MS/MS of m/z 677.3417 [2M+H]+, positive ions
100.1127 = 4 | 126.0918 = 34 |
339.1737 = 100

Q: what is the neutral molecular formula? C17H26N2O3S
Annotate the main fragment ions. 339.1737 C17H27N2O3S+, 126.0918 C7H12NO+, 100.1127 C6H14N+
Assigned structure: CC1CCN(C(=O)NCCS(=O)(=O)CCc2ccccc2)CC1
Which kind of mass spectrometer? Bruker timsTOF Pro 2
CE: stepped 20/40/60 eV
CCS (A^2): 257.8
